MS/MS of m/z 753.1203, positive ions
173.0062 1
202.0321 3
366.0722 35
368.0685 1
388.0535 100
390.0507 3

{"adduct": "[2M+Na]+", "neutral_mass": "365.0646", "formula": "C16H13F2N3O3S", "precursor_ion": "C32H26F4N6NaO6S2+", "smiles": "Cc1ccc(F)c(S(=O)(=O)NCc2noc(-c3cccc(F)c3)n2)c1", "name": "2-fluoro-N-{[5-(3-fluorophenyl)-1,2,4-oxadiazol-3-yl]methyl}-5-methylbenzene-1-sulfonamide", "instrument": "Bruker timsTOF Pro 2", "collision_energy": "40 eV", "ccs": "260.1"}
